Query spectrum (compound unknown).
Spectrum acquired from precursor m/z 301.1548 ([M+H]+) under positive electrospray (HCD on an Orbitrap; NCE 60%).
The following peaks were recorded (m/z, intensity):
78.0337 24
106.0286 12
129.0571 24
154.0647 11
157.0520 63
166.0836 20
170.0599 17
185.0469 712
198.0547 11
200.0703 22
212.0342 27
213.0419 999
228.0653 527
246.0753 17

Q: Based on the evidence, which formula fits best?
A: C17H20N2O3
Q: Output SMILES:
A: CCN(CC)C(=O)c1cccnc1Oc1ccccc1OC
